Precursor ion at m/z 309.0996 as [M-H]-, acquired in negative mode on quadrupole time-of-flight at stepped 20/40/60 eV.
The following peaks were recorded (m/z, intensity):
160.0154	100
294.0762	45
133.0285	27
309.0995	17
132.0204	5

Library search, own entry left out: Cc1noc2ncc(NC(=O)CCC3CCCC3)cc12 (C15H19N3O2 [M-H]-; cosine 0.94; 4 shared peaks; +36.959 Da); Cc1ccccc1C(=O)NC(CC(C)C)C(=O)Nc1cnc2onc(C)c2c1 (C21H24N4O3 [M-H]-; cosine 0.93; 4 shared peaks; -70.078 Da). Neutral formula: C16H14N4O3. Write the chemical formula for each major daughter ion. 294.0762 C15H10N4O3-, 160.0154 C7H2N3O2-, 132.0204 C6H2N3O-. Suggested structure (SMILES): Cc1noc2ncc(NC(=O)CNC(=O)c3ccccc3)cc12.
